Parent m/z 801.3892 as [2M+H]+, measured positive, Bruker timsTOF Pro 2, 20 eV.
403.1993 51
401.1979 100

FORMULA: C24H24N4O2
PRECURSOR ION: C48H49N8O4+
RDBE: 15
